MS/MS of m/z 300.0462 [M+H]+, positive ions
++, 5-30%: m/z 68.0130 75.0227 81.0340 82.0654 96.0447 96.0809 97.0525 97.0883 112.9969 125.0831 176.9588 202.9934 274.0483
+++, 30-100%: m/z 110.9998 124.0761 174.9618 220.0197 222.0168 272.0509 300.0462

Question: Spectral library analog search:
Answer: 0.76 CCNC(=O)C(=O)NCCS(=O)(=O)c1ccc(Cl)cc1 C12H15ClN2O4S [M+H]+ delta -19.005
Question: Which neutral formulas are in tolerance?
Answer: C13H14ClNO3S (+2.1 ppm), C19H9NOS (-5.2 ppm), C8H8F3N3O6 (+8.0 ppm); 57 CHNOPSFCl formulas within 10 ppm
Question: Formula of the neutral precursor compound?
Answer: C13H14ClNO3S
Question: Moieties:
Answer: amide, sulfone, benzene ring, aryl chloride, alkyne
Question: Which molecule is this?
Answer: N-[2-(4-chlorobenzenesulfonyl)ethyl]pent-4-ynamide
Question: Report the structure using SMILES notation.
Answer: C#CCCC(=O)NCCS(=O)(=O)c1ccc(Cl)cc1
Question: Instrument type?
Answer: Bruker timsTOF Pro 2
Question: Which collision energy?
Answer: 20/40/60 eV combined
Question: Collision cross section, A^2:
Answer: 166.3
